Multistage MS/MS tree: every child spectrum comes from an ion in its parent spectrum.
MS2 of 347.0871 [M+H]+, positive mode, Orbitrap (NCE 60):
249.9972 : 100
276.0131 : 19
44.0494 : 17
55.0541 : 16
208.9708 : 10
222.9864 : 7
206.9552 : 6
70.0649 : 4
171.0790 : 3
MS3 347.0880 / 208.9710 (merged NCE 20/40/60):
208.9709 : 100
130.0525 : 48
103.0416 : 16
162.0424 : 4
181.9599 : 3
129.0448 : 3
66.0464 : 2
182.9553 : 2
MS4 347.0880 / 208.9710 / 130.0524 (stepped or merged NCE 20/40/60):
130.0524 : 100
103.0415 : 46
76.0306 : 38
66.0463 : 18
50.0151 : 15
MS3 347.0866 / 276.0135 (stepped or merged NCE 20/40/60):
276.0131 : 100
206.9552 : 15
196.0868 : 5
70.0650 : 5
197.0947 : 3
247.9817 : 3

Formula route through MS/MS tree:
C16H20BrN4+, minus C8H14N2 gives C8H6BrN2+, minus Br gives C8H6N2+
C16H20BrN4+, minus C4H9N gives C12H11BrN3+
{"formula": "C16H19BrN4", "name": "6-bromo-4-(4-cyclobutylpiperazin-1-yl)quinazoline", "smiles": "c1(N2CCN(C3CCC3)CC2)ncnc2ccc(Br)cc12"}
